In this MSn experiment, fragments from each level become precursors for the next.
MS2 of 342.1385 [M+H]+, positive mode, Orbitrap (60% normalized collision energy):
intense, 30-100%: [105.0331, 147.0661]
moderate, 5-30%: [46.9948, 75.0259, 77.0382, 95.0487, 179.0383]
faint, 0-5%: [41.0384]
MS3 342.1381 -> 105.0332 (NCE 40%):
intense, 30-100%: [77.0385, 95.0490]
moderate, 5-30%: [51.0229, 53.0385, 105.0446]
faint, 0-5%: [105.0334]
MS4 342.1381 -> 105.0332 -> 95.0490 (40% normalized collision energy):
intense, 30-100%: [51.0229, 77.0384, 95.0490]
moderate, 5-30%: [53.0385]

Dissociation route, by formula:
C17H20N5OS+ -(C10H15N5S)-> C7H5O+
Deduce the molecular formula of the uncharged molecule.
C17H19N5OS
Annotated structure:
CC(C)Sc1ccc2nnc(CCNC(=O)c3ccccc3)n2n1
